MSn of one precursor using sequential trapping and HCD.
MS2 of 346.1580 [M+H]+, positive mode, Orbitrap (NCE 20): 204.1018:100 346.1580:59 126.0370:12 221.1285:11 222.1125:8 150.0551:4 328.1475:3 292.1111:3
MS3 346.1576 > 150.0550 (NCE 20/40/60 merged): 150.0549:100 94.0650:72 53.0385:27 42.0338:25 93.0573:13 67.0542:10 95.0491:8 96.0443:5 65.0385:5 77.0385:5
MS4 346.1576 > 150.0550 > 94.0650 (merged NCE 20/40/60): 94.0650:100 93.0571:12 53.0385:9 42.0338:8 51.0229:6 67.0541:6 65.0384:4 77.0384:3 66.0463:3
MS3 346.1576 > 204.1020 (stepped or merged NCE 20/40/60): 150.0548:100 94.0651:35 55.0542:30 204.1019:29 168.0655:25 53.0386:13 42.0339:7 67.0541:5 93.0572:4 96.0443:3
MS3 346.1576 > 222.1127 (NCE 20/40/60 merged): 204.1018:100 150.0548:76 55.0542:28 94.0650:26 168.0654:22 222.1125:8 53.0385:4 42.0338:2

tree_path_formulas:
C18H24N3O2S+ -(C10H16N2S)-> C8H8NO2+ -(C2O2)-> C6H8N+
C18H24N3O2S+ -(C6H10N2S)-> C12H14NO2+
FORMULA	C18H23N3O2S
SMILES	Cc1nc(CCNC(=O)c2c(C)cc(C)n(CC3CC3)c2=O)cs1
